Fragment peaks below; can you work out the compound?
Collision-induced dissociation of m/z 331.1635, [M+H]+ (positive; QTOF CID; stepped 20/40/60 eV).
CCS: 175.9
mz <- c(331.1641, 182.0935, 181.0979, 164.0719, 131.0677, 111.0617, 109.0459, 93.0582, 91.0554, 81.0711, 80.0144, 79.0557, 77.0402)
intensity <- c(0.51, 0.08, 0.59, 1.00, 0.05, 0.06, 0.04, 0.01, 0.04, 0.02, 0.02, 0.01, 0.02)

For [M+H]+ the neutral molecule weighs 331.1635 - 1.0073 = 330.1562.
Filtering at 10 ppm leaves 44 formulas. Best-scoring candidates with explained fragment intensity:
C11H19FN8O3 -0.6 ppm, 100%
C16H21F3N2O2 +2.2 ppm, 100%
C11H24F2N4O3S +7.6 ppm, 100%
C15H23FN2O5 -8.7 ppm, 98%
C16H21F3N2O2 or C11H19FN8O3? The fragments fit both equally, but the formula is C16H21F3N2O2 (+2.2 ppm, RDBE 6).
With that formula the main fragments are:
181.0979 C9H13N2O2+, loss of C7H9F3
164.0719 C9H10NO2+, loss of C7H12F3N
131.0677 C7H9F2+, loss of C9H13FN2O2
Bond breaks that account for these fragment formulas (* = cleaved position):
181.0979 *NC(=O)c1noc2c1CCCCC2
164.0719 *C(=O)c1noc2c1CCCCC2
Conclusion: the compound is O=C(NC1CCCC(C(F)(F)F)C1)c1noc2c1CCCCC2, formula C16H21F3N2O2.
